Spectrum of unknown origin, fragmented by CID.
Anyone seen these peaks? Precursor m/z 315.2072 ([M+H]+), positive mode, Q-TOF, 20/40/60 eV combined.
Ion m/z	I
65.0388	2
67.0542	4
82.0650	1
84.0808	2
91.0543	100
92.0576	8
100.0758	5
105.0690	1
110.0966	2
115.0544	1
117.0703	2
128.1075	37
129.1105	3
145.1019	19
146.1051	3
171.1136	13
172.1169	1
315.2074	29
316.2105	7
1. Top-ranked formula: C19H26N2O2
2. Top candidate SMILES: O=C(NC(c1ccccc1)C1CCC1)N1CCOC2(CCC2)C1
3. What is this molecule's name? N-[cyclobutyl(phenyl)methyl]-5-oxa-8-azaspiro[3.5]nonane-8-carboxamide
